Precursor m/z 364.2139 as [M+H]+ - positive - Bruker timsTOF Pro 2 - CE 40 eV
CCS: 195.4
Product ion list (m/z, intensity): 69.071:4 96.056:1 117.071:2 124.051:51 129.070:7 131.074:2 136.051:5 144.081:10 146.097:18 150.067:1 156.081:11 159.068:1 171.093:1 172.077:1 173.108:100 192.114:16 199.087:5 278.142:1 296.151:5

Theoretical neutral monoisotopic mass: 363.2059. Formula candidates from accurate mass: C21H25N5O (+2.0 ppm), C19H30N3O2P (-2.6 ppm), C16H25F4N5 (+5.5 ppm); 31 CHNOPSFCl formulas within 10 ppm. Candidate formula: C21H25N5O. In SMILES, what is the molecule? Cc1cc(NC(=O)N2CCc3c(CC#N)cccc3C2)nn1C(C)C1CC1.
